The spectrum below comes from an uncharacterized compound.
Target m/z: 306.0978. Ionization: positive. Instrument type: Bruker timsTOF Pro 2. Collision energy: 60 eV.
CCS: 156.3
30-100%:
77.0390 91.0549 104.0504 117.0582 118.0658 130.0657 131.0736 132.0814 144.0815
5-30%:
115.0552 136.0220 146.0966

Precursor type [M+H]+; M(neutral) = 306.0978 - 1.0073 = 305.0905 Da.
How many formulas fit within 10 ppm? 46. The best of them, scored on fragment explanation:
C16H19NOS2 -0.9 ppm, 100%
C13H17F2NO3S +2.6 ppm, 100%
C9H16FN7S2 +4.1 ppm, 100%
C9H16N5O5P +5.3 ppm, 100%
C11H14F3N5S -5.5 ppm, 100%
The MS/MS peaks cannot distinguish C13H17F2NO3S from C16H19NOS2. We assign C13H17F2NO3S (+2.6 ppm error, RDBE 5).
Assigned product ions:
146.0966 C10H12N+, loss of C3H6F2O3S
136.0220 C7H6NS+, loss of C6H12F2O3
130.0657 C9H8N+, loss of C4H10F2O3S
77.0390 C6H5+, loss of C7H13F2NO3S; phenyl
The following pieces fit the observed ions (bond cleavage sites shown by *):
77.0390 *c1ccccc1*
Solution: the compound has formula C13H17F2NO3S and SMILES CC1(C)CN(c2ccccc2S(=O)(=O)C(F)F)CCO1.
